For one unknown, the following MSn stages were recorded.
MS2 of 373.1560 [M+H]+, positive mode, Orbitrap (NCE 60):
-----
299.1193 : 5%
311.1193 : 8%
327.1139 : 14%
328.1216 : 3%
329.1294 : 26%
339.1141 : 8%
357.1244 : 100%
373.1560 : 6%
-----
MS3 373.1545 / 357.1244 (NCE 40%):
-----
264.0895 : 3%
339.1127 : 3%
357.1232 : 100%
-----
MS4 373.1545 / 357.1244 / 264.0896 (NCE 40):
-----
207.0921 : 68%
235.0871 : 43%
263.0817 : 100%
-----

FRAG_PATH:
C23H21N2O3+, minus CH4 gives C22H17N2O3+, minus C6H5O gives C16H12N2O2+
Identify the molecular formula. C23H20N2O3. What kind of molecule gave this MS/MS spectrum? Diphenylethers. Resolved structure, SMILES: COc1cc2nccc(Nc3cccc(Oc4ccccc4)c3)c2cc1OC.
